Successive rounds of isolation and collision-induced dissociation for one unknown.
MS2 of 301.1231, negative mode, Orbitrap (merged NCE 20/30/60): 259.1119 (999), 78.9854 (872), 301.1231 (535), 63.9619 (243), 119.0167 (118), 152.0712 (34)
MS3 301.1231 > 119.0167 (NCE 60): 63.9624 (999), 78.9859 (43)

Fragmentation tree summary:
C13H21N2O4S- -(C9H14N2O2)-> C4H7O2S-
Adduct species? [M-H]-
What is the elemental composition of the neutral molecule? C13H22N2O4S
Compound: 1-acetyl-N-[(1-methanesulfonylcyclopropyl)methyl]piperidine-2-carboxamide
Give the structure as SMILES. CC(=O)N1CCCCC1C(=O)NCC1(S(C)(=O)=O)CC1
